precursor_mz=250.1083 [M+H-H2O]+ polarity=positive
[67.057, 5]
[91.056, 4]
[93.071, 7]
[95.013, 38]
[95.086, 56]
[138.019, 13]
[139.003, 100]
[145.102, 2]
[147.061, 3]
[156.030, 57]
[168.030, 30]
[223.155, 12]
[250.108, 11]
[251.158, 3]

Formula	C13H17NO5
Fragments	156.030 C6H6NO4+, 139.003 C6H3O4+, 95.086 C7H11+
Smiles	O=C(O)c1ccc(C(=O)NCC2CCCCC2O)o1
Instrument	Bruker timsTOF Pro 2
Collision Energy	20/40/60 eV combined
Ccs	164.2
